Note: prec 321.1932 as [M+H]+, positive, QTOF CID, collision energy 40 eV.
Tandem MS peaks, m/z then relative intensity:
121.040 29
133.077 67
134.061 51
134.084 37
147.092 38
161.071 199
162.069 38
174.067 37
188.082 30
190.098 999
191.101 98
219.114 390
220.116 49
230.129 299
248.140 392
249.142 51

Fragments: 248.140 C13H18N3O2+, 219.114 C12H15N2O2+, 190.098 C10H12N3O+
Formula: C16H24N4O3
Smiles: c1nc(N2CC(C)OC(C)C2)ccc1C(=O)NCC(=O)NCC
